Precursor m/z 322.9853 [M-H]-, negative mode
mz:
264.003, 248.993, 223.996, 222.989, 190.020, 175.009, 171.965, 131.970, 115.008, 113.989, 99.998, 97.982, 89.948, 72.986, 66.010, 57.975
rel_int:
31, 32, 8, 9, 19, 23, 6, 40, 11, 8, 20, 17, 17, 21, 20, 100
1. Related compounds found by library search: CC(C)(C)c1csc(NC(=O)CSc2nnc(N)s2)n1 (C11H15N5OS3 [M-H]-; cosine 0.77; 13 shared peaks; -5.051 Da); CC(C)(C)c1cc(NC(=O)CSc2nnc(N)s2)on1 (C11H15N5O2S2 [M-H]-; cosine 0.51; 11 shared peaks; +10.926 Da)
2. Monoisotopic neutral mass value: 323.9922
3. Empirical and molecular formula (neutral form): C10H8N6OS3
4. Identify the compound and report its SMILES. Nc1nnc(SCC(=O)Nc2cccc3nsnc23)s1
5. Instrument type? Orbitrap ID-X
6. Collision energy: 30% (normalized)
